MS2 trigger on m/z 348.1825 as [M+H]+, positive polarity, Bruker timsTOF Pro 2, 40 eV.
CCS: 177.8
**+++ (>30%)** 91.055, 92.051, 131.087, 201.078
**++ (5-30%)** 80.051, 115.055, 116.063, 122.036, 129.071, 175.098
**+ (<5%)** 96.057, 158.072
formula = C20H21N5O
smiles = O=C(NCC1CC1c1ccccc1)Nc1ccn(Cc2ccncc2)n1
